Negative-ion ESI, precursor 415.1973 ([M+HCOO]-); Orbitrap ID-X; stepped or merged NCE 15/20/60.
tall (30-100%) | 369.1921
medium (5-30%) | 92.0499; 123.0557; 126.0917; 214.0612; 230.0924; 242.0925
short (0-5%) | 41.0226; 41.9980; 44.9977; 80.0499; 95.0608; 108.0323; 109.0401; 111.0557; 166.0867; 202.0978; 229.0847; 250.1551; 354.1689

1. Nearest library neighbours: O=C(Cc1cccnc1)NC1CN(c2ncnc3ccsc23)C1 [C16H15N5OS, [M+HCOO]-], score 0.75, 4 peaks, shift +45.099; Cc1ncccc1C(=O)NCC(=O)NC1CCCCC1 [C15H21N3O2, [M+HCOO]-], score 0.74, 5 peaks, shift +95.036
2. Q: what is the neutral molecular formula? C20H26N4O3
3. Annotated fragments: 369.1921 C20H25N4O3-, 242.0925 C13H12N3O2-, 214.0612 C11H8N3O2-, 123.0557 C6H7N2O-, 92.0499 C6H6N-
4. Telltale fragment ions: 41.9980 = cyanate
5. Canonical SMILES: Cc1c(NC(=O)CNC(=O)C2CCCCC2)c(=O)n(-c2ccccc2)n1C
